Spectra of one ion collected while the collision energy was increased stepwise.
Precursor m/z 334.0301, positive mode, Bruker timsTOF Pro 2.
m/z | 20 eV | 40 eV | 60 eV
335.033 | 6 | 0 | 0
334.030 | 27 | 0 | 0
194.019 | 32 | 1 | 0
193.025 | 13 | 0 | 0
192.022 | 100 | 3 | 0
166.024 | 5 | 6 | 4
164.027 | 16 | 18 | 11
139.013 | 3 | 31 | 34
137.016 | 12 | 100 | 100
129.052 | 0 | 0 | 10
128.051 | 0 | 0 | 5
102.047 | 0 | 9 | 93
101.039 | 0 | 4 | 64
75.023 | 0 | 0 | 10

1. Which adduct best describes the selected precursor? [M+H]+
2. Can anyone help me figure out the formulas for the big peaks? 192.022 C10H7ClNO+; 164.027 C9H7ClN+; 75.023 C6H3+
3. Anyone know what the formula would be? C16H12ClNO3S
4. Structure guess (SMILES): c1(-c2cccc(Cl)c2)nc(CS(=O)(=O)c2ccccc2)co1
